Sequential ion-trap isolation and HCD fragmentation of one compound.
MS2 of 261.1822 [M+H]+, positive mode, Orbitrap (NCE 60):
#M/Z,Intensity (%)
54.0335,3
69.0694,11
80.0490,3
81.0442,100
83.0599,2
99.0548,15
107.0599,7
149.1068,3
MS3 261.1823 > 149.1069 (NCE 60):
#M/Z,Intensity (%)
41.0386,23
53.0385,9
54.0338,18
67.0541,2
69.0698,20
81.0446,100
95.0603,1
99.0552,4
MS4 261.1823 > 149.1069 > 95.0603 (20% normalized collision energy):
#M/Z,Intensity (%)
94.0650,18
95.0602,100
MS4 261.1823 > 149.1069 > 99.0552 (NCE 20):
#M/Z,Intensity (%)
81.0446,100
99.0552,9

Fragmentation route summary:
C13H21N6+ -(C4H8N4)-> C9H13N2+ -(C4H6)-> C5H7N2+
{"formula": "C13H20N6", "smiles": "CNCc1cn(Cc2ccn(C3CCCC3)n2)nn1"}
